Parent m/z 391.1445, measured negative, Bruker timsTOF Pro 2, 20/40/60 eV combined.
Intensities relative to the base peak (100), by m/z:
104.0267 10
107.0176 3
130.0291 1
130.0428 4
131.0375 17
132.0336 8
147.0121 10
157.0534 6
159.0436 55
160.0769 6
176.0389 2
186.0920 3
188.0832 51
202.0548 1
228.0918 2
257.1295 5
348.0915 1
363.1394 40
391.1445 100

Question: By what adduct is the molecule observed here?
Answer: [M-H]-
Question: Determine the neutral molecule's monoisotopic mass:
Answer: 392.1518
Question: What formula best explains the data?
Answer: C18H24N4O4S
Question: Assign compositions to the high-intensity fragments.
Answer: 188.0832 C10H10N3O-; 147.0121 C5H7O3S-; 131.0375 C6H3N4-; 107.0176 C3H7O2S-; 104.0267 C5H2N3-
Question: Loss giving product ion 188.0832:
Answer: C8H13NO3S
Question: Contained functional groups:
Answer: amide; sulfone; benzene ring
Question: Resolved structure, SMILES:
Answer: CCOc1ccc(-c2cn(C3CN(C(=O)CS(=O)(=O)C(C)C)C3)nn2)cc1
